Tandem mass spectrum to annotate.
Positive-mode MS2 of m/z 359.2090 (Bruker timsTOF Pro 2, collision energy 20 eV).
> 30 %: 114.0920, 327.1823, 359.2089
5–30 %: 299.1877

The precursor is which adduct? [M+H]+. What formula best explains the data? C19H26N4O3. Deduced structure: COC(C)(C(=O)Nc1cnn(CCN2CCOCC2)c1)c1ccccc1.
